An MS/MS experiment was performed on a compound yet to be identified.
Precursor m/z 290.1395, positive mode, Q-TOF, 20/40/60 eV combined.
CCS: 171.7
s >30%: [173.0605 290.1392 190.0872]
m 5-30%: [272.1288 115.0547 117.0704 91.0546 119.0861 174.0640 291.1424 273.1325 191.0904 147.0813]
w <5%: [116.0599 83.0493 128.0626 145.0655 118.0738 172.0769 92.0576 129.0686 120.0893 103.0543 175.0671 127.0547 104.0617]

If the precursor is [M+H]+, then M = 290.1395 - 1.0073 = 289.1322 Da.
Filtering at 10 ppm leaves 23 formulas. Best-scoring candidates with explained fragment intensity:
C8H21ClFN5O3 +1.8 ppm, 38%
C7H21FN5O4P +2.4 ppm, 71%
C16H19NO4 +2.8 ppm, 83%
C10H20N5O3P +6.4 ppm, 74%
C9H16FN7O3 +8.2 ppm, 65%
Looks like C16H19NO4 is the answer: fragments fit, +2.8 ppm, RDBE 8.
Given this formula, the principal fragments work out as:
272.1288 C16H18NO3+, loss of water (H2O)
190.0872 C11H12NO2+, loss of C5H8O2
173.0605 C11H9O2+, loss of C5H11NO2
147.0813 C10H11O+, loss of C6H9NO3
119.0861 C9H11+, loss of C7H9NO4
117.0704 C9H9+, loss of C7H11NO4
115.0547 C9H7+, loss of C7H13NO4
Fragmentation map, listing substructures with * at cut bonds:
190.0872 *NC(=O)c1oc2c(C)cccc2c1C
173.0605 *C(=O)c1oc2c(C)cccc2c1C
147.0813 *c1oc2c(C)cccc2c1C
Spectrum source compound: Cc1c(C(=O)NC2CC(O)C(O)C2)oc2c(C)cccc12, C16H19NO4.
